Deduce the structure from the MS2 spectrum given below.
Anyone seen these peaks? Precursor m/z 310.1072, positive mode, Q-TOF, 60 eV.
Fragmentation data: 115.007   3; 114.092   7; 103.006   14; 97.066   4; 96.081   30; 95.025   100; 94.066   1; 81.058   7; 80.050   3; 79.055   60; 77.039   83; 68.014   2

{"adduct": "[M+H]+", "neutral_mass": "309.0993", "precursor_ion": "C13H17ClN5O2+", "fragments": "114.092 C6H12NO+; 103.006 C3H4ClN2+; 97.066 C6H9O+; 96.081 C6H10N+; 95.025 C4H3N2O+; 81.058 C5H7N+; 79.055 C6H7+; 77.039 C6H5+", "formula": "C13H16ClN5O2", "groups": "amide, alcohol, pyrazole, aryl chloride", "smiles": "O=C(NC1CC(Cn2cc(Cl)cn2)CC1O)c1cn[nH]c1", "name": "rac-N-[(1R,2R)-4-[(4-chloro-1H-pyrazol-1-yl)methyl]-2-hydroxycyclopentyl]-1H-pyrazole-4-carboxamide"}
